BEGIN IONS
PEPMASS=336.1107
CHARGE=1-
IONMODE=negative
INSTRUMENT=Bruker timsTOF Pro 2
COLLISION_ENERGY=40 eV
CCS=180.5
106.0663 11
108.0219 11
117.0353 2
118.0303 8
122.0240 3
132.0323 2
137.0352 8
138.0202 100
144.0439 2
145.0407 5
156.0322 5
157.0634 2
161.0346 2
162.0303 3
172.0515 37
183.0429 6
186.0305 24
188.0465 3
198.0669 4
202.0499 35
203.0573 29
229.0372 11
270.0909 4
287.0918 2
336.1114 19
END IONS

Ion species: [M-H]-
What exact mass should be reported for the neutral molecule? 337.1175
Formula, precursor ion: C17H14N5O3-
m/z 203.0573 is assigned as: C9H7N4O2-
Loss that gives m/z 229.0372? C7H9N
Formula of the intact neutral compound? C17H15N5O3
Molecular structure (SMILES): Cc1ccc(C(=O)Nc2ccnn2-c2ccc([N+](=O)[O-])cc2)c(C)n1
